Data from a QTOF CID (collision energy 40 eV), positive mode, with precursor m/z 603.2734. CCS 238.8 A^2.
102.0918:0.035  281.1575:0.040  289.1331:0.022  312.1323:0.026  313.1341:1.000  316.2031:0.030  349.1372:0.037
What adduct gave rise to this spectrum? [2M+Na]+. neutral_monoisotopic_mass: 290.1431. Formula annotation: C16H19FN2O2. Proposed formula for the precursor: C32H38F2N4NaO4+. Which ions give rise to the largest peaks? 102.0918 C5H12NO+. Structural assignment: C1CCN(c2cccc(F)c2C#N)C1C1COCCC1O. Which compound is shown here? 2-fluoro-6-[2-(4-hydroxyoxan-3-yl)pyrrolidin-1-yl]benzonitrile.
